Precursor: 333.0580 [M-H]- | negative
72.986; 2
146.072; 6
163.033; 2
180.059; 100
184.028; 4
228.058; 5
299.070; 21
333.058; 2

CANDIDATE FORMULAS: C21H7FN4 (-0.6 ppm), C15H15ClN4OS (-0.7 ppm), C20H14O3S (-3.3 ppm), C12H16ClFN4O2S (-4.1 ppm); 52 CHNOPSFCl formulas within 5 ppm
FORMULA: C15H15ClN4OS
PRECURSOR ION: C15H14ClN4OS-
GROUPS: aniline nitrogen, urea, benzene ring, aryl chloride
SMILES: C(=S)(NNC(=O)Nc1ccc(Cl)cc1)Nc1ccc(C)cc1
INSTRUMENT: Orbitrap ID-X
COLLISION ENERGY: 20% (normalized)
